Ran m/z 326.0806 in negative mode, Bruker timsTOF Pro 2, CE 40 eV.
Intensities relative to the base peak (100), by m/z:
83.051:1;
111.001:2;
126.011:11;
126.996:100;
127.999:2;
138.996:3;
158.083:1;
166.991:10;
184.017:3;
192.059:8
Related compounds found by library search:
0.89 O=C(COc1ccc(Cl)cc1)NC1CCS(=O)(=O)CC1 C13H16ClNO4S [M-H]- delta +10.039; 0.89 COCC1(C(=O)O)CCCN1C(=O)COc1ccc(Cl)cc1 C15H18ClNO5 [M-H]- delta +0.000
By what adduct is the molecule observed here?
[M-H]-
Molecule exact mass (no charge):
327.0874
Which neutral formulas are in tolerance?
C10H15F2N3O7 (+0.2 ppm), C15H18ClNO5 (+1.6 ppm), C17H9N7O (+3.1 ppm), C8H18ClF4N5S (-8.8 ppm), C10H16ClF2N5O3 (-9.5 ppm); 68 CHNOPSFCl formulas within 10 ppm
Which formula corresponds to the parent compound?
C15H18ClNO5
Report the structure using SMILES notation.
COCC1(C(=O)O)CCN(C(=O)COc2ccc(Cl)cc2)C1
Name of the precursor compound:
1-[2-(4-chlorophenoxy)acetyl]-3-(methoxymethyl)pyrrolidine-3-carboxylic acid
